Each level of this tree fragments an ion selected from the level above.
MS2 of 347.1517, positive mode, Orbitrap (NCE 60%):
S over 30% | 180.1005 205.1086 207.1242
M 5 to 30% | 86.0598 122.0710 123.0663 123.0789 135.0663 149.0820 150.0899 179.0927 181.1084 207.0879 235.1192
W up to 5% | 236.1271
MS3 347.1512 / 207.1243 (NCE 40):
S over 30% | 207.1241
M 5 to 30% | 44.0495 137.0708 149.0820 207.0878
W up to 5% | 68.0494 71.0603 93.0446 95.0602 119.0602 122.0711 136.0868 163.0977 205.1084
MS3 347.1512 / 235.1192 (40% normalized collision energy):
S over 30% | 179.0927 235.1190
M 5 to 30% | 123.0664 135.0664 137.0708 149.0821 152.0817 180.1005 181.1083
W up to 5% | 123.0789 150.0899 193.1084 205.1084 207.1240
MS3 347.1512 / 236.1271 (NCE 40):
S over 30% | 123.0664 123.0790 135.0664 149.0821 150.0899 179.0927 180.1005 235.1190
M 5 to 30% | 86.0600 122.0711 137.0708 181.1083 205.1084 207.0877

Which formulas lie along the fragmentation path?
C17H20FN4O3+, minus C7H5FO2 gives C10H15N4O+
C17H20FN4O3+, minus C6H5FO gives C11H15N4O2+
Q: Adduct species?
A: [M+H]+
Q: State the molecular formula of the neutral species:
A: C17H19FN4O3
Q: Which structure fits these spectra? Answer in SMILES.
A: CC(Oc1ccc(F)cc1)C(=O)Nc1cc(N2CCOCC2)ncn1
